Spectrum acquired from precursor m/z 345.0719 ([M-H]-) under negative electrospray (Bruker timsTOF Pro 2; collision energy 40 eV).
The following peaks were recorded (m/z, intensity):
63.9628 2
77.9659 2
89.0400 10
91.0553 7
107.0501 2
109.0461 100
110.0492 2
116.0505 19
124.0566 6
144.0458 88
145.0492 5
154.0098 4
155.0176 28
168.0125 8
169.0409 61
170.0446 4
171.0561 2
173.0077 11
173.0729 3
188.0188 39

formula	C17H15FN2O3S
smiles	Cc1ccc(F)c(S(=O)(=O)NCc2cc(=O)[nH]c3ccccc23)c1
name	2-fluoro-5-methyl-N-[(2-oxo-1,2-dihydroquinolin-4-yl)methyl]benzene-1-sulfonamide
